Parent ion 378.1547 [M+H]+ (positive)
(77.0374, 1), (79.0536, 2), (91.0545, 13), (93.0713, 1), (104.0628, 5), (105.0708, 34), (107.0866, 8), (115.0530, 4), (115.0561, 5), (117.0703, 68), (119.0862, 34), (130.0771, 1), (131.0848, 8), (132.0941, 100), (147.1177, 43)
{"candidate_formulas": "C10H20ClF4N9 (+2.1 ppm), C12H26ClF2N5O2S (+2.8 ppm), C20H24FNO3S (+3.5 ppm), C13H25F2NO9 (-6.1 ppm), C10H26ClFN7O3P (-8.8 ppm); 92 CHNOPSFCl formulas within 10 ppm", "formula": "C20H24FNO3S", "fragments": "131.0848 C10H11+, 117.0703 C9H9+, 115.0530 C9H7+, 91.0545 C7H7+", "diagnostic_ions": "91.0545 = benzyl/tropylium", "smiles": "CC(C(=O)Nc1ccccc1F)S(=O)(=O)Cc1ccc(C(C)(C)C)cc1", "instrument": "Bruker timsTOF Pro 2", "collision_energy": "60 eV", "ccs": "181.4"}
